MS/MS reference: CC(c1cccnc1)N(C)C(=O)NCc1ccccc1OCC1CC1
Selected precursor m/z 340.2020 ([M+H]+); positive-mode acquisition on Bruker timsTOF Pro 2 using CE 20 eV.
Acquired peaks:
106.065 148
107.049 47
119.050 108
133.065 94
137.108 24
161.097 286
180.114 156
191.154 40
234.161 72
286.156 265
340.202 999
CCS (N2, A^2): 178.9
